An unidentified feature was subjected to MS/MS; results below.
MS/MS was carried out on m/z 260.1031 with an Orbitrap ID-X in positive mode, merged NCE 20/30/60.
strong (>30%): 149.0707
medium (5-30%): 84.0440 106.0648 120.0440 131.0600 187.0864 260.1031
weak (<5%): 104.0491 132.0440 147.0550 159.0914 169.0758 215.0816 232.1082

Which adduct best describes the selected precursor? [M+H]+
Enter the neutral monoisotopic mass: 259.0957
Annotate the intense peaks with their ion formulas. 187.0864 C11H11N2O+; 149.0707 C8H9N2O+; 106.0648 C7H8N+
Neutral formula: C13H13N3O3
Which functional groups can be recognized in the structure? lactam, imide, aniline nitrogen, benzene ring
Structure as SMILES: Nc1ccc2c(c1)C(=O)N(C1CCC(=O)NC1=O)C2
